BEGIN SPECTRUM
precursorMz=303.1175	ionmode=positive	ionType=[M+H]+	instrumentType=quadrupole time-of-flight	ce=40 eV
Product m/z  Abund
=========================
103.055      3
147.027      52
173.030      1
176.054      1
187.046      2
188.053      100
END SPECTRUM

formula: C16H18N2O2S
smiles: c1sc(C)nc1-c1cccc(CNC(=O)C2CCCO2)c1
